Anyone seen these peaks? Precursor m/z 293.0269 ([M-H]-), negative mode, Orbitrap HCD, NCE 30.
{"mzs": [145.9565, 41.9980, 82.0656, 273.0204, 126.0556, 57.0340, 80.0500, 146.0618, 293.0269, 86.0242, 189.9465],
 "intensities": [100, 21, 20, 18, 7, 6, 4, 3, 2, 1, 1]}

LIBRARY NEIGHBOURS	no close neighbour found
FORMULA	C11H13Cl2FN2O2
PRECURSOR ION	C11H12Cl2FN2O2-
SMILES	CC(C)(O)C(F)CNC(=O)c1cnc(Cl)cc1Cl
NAME	(R)-4,6-DICHLORO-N-(2-FLUORO-3-HYDROXY-3-METHYLBUTYL)NICOTINAMIDE
